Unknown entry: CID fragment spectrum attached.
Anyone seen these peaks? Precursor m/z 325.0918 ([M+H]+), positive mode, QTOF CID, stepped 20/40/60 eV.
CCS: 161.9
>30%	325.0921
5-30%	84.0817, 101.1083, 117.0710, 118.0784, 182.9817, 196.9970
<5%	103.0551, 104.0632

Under [M+H]+, neutral M equals 325.0918 - 1.0073 = 324.0845 Da.
Allowing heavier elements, C15H21BrN2O fits at +2.5 ppm (RDBE 6).
Given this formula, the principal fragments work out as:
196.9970 C9H10Br+, loss of C6H12N2O
182.9817 C8H8Br+, loss of C7H14N2O
118.0784 C9H10+, loss of C6H12BrN2O
101.1083 C5H13N2+, loss of C10H9BrO
84.0817 C5H10N+, loss of C10H12BrNO
Each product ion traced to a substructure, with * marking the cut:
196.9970 *CCc1ccc(Br)c(C)c1
182.9817 *Cc1ccc(Br)c(C)c1
118.0784 *CCc1ccc(*)c(C)c1
101.1083 *N1CCC(CN)C1
The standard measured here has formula C15H21BrN2O and structure Cc1cc(CCC(=O)N2CCC(CN)C2)ccc1Br.
